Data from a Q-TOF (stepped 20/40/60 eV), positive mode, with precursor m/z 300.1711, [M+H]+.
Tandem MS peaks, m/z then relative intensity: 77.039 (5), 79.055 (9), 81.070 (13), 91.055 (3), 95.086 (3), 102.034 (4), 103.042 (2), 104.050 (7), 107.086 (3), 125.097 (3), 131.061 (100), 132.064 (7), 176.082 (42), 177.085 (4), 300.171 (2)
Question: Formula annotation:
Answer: C17H21N3O2
Question: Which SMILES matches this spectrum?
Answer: O1CCC(CC=C)(NC(=O)CNc2ccc(C#N)cc2)CC1
